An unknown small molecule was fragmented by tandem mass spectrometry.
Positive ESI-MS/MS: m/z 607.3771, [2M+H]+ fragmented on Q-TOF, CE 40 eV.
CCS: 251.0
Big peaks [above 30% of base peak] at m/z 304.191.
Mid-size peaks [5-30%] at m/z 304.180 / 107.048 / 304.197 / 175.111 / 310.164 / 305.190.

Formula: C18H25NO3
Name: 1-{[3-(cyclopentyloxy)phenyl]methyl}piperidine-2-carboxylic acid
Smiles: c1cc(CN2CCCCC2C(=O)O)cc(OC2CCCC2)c1
